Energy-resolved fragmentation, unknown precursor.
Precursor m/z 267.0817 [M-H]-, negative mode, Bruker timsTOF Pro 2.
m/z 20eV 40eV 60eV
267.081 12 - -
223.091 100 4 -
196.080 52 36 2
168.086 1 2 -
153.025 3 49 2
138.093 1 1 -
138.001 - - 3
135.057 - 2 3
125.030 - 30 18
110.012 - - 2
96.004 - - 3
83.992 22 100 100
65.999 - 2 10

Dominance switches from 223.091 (C11H15N2OS-) to 83.992 (C3H2NS-) across the collision energy range.
{"formula": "C12H16N2O3S", "smiles": "CCCC1(C(=O)O)CCCN1C(=O)c1cncs1"}
